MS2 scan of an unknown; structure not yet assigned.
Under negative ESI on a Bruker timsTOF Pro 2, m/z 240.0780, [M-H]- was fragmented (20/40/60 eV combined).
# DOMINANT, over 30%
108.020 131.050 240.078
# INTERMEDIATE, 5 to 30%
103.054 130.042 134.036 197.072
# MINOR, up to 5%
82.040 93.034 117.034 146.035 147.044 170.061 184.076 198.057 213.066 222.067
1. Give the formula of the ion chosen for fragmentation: C13H10N3O2-
2. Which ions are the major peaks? 197.072 C12H9N2O-, 131.050 C9H7O-, 108.020 C4H2N3O-
3. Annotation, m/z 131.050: C9H7O-
4. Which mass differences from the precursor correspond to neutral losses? CHNO (isocyanic acid) to 197.072
5. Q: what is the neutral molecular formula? C13H11N3O2
6. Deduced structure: O=C(Nc1cc[nH]n1)C1=Cc2ccccc2OC1
